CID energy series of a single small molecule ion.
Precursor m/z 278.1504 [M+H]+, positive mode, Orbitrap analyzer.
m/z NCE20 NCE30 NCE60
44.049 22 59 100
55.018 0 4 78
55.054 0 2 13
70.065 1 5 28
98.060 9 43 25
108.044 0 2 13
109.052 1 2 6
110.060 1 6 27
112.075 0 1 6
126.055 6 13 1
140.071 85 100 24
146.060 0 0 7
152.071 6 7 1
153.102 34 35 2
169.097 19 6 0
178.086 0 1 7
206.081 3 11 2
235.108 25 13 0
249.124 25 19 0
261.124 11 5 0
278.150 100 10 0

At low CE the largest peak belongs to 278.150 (C14H20N3O3+); by high CE, 44.049 (C2H6N+) is largest.
Q: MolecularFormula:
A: C14H19N3O3
Q: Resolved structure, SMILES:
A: c1cc(OCCN)ccc1NC(=O)C1CCC(=O)NC1
